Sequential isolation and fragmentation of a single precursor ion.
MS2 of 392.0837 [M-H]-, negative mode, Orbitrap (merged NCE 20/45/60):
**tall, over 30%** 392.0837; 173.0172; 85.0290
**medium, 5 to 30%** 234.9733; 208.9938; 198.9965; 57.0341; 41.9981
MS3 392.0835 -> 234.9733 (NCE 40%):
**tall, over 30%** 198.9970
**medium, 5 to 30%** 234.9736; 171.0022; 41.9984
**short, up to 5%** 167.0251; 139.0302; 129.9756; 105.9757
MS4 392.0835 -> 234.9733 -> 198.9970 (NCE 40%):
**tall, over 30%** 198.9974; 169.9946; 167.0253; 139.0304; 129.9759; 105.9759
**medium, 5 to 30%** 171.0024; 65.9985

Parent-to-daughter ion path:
C18H19ClN3O3S- -(C8H15NO2)-> C10H4ClN2OS- -(ClH)-> C10H3N2OS-
formula	C18H20ClN3O3S
smiles	CC1CN(C(=O)Nc2cccnc2-c2ccc(Cl)s2)CC2(CCOC2)O1
